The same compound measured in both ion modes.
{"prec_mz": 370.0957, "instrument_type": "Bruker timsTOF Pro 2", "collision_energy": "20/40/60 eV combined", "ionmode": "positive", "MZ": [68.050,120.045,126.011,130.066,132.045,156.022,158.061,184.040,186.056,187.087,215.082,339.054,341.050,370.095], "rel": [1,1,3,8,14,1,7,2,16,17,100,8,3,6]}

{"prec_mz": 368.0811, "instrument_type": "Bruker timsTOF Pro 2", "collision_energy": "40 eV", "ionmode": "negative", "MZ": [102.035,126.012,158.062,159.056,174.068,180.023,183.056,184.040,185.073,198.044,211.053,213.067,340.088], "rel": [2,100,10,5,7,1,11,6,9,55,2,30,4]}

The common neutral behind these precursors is 369.0884 from 370.0957 as [M+H]+, 369.0884 from 368.0811 as [M-H]-.
Molecular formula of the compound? C19H16ClN3O3
What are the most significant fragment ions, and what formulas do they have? from the [M-H]- precursor, 213.067 C12H9N2O2-; 185.073 C11H9N2O-; 183.056 C11H7N2O-; 158.062 C10H8NO-; 126.012 C6H5ClN-
So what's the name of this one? N-(4-chlorophenyl)-4-methyl-1,5-dioxo-1H,2H,3H,3aH,4H,5H-pyrrolo[1,2-a]quinazoline-3a-carboxamide
What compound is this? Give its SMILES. CN1C(=O)c2ccccc2N2C(=O)CCC12C(=O)Nc1ccc(Cl)cc1
